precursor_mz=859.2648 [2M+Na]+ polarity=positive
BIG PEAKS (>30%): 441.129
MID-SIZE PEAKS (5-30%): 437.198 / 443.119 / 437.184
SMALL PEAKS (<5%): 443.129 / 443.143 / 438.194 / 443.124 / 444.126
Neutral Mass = 418.1385
Formula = C21H26N2O3S2
Rdbe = 10
Instrument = Bruker timsTOF Pro 2
Collision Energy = 40 eV
Ccs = 275.5
